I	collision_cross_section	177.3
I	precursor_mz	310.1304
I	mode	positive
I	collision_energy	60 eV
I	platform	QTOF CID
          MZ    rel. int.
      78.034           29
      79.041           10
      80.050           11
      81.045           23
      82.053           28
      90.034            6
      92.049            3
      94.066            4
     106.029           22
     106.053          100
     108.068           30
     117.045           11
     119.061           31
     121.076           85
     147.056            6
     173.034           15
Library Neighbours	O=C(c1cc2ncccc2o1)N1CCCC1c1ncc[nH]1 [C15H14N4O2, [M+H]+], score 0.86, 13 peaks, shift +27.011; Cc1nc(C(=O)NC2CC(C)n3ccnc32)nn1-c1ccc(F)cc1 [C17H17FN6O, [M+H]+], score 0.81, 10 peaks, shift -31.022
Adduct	[M+H]+
Neutral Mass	309.1226
Formula	C16H15N5O2
Precursor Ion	C16H16N5O2+
Smiles	O=C(c1cc(-c2cccnc2)on1)N1CCCC1c1ncc[nH]1
